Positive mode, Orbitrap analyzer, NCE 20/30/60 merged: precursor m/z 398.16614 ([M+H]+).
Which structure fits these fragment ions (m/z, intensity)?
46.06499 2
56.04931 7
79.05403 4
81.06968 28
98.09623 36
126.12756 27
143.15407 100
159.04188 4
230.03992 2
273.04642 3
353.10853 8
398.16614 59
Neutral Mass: 397.1589
Precursor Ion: C17H22F6N3O+
Fragments: 353.10853 C15H15F6N2O+, 143.15407 C8H19N2+, 126.12756 C8H16N+, 98.09623 C6H12N+, 81.06968 C6H9+
Neutral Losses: C2H7N (dimethylamine or ethylamine) to 353.10853
Formula: C17H21F6N3O
Rdbe: 6
Groups: tertiary amine; urea; benzene ring; trifluoromethyl
Smiles: C(=O)(Nc1cc(C(F)(F)F)cc(C(F)(F)F)c1)NC1CCCCC1N(C)C
